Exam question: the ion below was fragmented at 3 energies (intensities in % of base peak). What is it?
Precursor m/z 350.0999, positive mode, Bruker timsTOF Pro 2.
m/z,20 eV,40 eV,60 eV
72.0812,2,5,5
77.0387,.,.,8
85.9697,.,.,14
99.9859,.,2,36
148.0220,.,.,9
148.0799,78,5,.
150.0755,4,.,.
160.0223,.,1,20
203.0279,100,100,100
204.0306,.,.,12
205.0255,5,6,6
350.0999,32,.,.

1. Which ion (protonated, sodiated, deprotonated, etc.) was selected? [M+H]+
2. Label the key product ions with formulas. 203.0279 C10H7N2OS+; 160.0223 C9H6NS+; 148.0799 C6H14NOS+; 99.9859 C3H2NOS+
3. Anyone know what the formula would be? C16H19N3O2S2
4. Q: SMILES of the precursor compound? S1(=O)CCN(C(=O)Nc2cc(-c3ccccc3)ns2)CC1(C)C
5. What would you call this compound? 2,2-dimethyl-1-oxo-N-(3-phenyl-1,2-thiazol-5-yl)-1lambda4-thiomorpholine-4-carboxamide
